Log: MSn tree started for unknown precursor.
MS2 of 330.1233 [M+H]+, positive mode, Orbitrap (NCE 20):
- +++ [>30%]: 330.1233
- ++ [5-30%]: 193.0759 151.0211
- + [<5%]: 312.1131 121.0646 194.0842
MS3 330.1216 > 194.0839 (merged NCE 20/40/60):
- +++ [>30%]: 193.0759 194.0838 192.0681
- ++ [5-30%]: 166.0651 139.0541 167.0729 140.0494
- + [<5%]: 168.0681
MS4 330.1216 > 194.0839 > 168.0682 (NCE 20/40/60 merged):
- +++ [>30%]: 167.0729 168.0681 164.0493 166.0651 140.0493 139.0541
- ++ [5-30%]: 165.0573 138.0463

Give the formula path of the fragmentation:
C20H16N3O2+ -(C7H6NO2)-> C13H10N2+ -(C2H2)-> C11H8N2+
FORMULA: C20H15N3O2
SMILES: O=C(NNc1c2ccccc2nc2ccccc12)c1ccc(O)cc1
